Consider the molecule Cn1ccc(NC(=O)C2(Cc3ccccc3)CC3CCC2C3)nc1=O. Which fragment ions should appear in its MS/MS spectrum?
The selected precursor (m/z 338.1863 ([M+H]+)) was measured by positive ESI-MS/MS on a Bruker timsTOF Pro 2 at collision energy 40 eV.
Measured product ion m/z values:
strong (>30%): 117.070 91.055 143.086 185.133 81.071
medium (5-30%): 129.070 79.055 105.071
